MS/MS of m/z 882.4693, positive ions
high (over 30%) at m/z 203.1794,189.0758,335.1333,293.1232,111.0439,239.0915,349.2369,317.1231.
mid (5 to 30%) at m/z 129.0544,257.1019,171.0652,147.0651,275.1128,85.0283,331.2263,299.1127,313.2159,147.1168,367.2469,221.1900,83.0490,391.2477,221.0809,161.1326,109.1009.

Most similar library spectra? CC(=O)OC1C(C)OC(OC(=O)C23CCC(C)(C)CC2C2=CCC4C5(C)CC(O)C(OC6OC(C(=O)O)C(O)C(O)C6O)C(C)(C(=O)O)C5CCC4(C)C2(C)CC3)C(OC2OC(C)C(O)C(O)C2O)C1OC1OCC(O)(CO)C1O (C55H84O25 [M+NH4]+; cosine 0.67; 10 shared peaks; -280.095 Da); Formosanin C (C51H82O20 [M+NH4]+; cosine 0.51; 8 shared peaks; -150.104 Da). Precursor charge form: [M+NH4]+. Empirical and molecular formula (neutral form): C41H68O19. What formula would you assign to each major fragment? 335.1333 C14H23O9+, 293.1232 C12H21O8+, 203.1794 C15H23+, 189.0758 C8H13O5+, 111.0439 C6H7O2+. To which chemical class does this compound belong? Prenol lipids / Terpene glycosides. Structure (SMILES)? C=CC(C)(O)CCC=C(C)CCC=C(C)COC1OC(C)C(OC2OC(C)C(OC3OC(C)C(OC4OC(C)C(OC(C)=O)C(O)C4O)C(O)C3O)C(O)C2O)C(O)C1O. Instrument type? Orbitrap ID-X. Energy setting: 15% (normalized).
